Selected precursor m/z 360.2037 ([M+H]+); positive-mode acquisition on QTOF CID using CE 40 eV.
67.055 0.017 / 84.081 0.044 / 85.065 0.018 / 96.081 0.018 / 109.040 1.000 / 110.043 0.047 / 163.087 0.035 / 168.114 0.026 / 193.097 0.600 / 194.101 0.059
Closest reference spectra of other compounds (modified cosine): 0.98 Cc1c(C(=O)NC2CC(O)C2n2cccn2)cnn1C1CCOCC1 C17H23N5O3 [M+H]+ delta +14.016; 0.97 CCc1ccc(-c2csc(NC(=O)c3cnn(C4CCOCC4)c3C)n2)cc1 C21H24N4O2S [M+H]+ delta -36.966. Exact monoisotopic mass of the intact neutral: 359.1957. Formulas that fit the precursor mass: C18H25N5O3 (+1.9 ppm), C16H27F2N5S (+2.5 ppm), C15H31F2NO4S (+6.2 ppm), C11H30FN7OS2 (+7.5 ppm); 39 CHNOPSFCl formulas within 10 ppm. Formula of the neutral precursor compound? C18H25N5O3. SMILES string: Cc1c(C(=O)NC2CCCC2Oc2cn[nH]c2)cnn1C1CCOCC1. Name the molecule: 5-methyl-1-(oxan-4-yl)-N-[(1S,2R)-2-(1H-pyrazol-4-yloxy)cyclopentyl]-1H-pyrazole-4-carboxamide.
